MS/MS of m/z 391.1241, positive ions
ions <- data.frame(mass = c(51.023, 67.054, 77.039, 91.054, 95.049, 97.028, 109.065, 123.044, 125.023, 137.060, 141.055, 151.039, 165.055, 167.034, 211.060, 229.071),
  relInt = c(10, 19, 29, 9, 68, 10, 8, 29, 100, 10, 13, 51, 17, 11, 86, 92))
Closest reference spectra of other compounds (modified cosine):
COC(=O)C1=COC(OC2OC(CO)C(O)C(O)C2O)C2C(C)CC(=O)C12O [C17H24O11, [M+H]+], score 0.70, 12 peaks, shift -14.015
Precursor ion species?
[M+H]+
Neutral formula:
C16H22O11
Exercise: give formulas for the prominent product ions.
229.071 C10H13O6+; 211.060 C10H11O5+; 151.039 C8H7O3+; 125.023 C6H5O3+; 95.049 C6H7O+
Compound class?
Organic oxygen compounds > Organooxygen compounds
Can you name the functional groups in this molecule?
carboxylic acid, lactone, alcohol, glycoside
Putative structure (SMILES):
CC1OC(=O)CC2C(C(=O)O)=COC(OC3OC(CO)C(O)C(O)C3O)C12
Instrument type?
Orbitrap ID-X, MSn scans merged into one pseudo-MS2
Which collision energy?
NCE 15/20/40/60 merged
